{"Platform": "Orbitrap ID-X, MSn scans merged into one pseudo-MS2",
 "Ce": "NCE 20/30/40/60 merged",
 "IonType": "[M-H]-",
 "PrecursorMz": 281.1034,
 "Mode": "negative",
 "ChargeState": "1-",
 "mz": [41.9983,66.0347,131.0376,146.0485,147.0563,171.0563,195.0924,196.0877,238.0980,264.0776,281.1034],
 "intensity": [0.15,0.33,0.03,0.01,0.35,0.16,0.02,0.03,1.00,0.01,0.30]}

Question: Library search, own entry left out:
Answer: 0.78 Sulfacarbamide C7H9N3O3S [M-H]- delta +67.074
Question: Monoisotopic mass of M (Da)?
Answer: 282.1117
Question: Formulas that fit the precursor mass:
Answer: C10H14F4N4O (+1.1 ppm), C15H22OS2 (-1.9 ppm), C8H11FN10O (+1.9 ppm), C15H14N4O2 (-3.5 ppm), C8H19FN6S2 (+3.6 ppm); 14 CHNOPSFCl formulas within 5 ppm
Question: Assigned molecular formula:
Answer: C15H14N4O2
Question: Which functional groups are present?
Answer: lactam, urea, benzene ring
Question: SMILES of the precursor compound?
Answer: CC(=C1C(=O)Nc2ccc(NC(N)=O)cc21)c1ccc[nH]1
